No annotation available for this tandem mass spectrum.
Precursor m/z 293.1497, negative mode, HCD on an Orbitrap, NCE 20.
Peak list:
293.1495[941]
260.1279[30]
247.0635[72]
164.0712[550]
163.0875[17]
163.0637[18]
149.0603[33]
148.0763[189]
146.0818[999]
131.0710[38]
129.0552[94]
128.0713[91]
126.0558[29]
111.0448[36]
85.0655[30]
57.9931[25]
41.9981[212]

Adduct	[M-H]-
Formula	C15H22N2O4
Class	Benzenoids > Benzene and substituted derivatives > Benzoic acids and derivatives
Smiles	c1(C(=O)NOCCCCCC(=O)NO)cc(C)cc(C)c1
